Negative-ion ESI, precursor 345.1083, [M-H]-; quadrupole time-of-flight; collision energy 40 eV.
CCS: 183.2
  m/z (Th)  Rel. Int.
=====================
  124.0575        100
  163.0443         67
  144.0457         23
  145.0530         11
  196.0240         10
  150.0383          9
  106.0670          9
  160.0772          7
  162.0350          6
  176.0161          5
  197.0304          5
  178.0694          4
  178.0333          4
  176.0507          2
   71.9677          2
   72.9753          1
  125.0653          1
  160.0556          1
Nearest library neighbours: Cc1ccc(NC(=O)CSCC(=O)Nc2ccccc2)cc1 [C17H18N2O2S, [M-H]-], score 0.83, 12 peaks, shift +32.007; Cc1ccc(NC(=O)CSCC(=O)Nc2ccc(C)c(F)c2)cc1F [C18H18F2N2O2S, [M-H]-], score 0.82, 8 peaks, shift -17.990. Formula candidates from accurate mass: C18H19FN2O2S (+1.3 ppm), C17H21ClF2O3 (+2.4 ppm), C11H19F4N4O2P (-7.5 ppm), C11H20F2N2O8 (-9.2 ppm); 89 CHNOPSFCl formulas within 10 ppm. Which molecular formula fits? C18H19FN2O2S. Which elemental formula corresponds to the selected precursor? C18H18FN2O2S-. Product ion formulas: 196.0240 C9H7FNOS-; 178.0694 C10H12NS-; 178.0333 C9H8NOS-; 150.0383 C8H8NS-; 145.0530 C9H7NO-; 144.0457 C9H6NO-; 124.0575 C7H7FN-. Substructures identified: amide; thioether; benzene ring; aryl fluoride. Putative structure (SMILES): Cc1ccc(NC(=O)CSCC(=O)Nc2cc(F)ccc2C)cc1.
